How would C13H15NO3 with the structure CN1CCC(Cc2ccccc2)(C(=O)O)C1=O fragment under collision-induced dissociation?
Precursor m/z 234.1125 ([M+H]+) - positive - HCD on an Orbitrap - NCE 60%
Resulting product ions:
m/z (Th)	norm. int.
91.0540	100
103.0540	3
115.0541	6
116.0619	14
128.0620	5
129.0698	22
131.0854	59
141.0698	4
159.0805	6
